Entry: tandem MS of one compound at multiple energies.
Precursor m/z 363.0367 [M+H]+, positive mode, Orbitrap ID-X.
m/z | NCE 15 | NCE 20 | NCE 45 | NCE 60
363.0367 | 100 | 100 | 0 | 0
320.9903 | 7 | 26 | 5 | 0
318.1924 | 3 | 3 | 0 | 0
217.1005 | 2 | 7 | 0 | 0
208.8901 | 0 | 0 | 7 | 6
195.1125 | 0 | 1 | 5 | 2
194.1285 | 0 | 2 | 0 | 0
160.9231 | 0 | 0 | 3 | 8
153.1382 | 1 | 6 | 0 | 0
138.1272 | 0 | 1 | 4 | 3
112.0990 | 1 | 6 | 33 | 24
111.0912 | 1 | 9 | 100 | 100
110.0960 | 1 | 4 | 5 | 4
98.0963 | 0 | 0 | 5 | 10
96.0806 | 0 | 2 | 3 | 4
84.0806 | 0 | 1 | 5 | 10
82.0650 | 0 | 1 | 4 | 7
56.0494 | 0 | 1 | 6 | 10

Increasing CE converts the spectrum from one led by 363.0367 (C13H20BrN2O3S+) to one led by 111.0912 (C6H11N2+).
Question: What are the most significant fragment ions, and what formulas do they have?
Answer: 320.9903 C10H14BrN2O3S+; 112.0990 C6H12N2+; 111.0912 C6H11N2+; 98.0963 C6H12N+; 56.0494 C3H6N+
Question: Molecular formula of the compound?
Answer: C13H19BrN2O3S
Question: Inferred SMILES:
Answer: CC1CC(N2CCCC2)CN1S(=O)(=O)c1occc1Br
